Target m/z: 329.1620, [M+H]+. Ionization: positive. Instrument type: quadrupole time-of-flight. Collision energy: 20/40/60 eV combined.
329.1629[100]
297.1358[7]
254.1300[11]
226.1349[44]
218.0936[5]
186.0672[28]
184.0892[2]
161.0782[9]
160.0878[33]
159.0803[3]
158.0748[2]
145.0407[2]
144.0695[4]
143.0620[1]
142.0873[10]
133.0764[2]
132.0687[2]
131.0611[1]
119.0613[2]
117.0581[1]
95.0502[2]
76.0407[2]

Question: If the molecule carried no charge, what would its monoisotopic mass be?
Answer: 328.1535
Question: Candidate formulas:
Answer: C17H20N4O3 (+3.6 ppm), C17H28O2S2 (+5.0 ppm), C13H24F3N2O2P (+6.0 ppm); 42 CHNOPSFCl formulas within 10 ppm
Question: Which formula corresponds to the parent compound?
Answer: C17H20N4O3
Question: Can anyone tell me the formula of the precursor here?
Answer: C17H21N4O3+
Question: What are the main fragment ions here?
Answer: 226.1349 C14H16N3+, 186.0672 C10H8N3O+, 160.0878 C9H10N3+
Question: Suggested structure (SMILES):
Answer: COC(=O)NC1(C(=O)Nc2ccc(-c3ncc[nH]3)cc2)CCCC1
Question: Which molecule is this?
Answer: methyl N-(1-{[4-(1H-imidazol-2-yl)phenyl]carbamoyl}cyclopentyl)carbamate
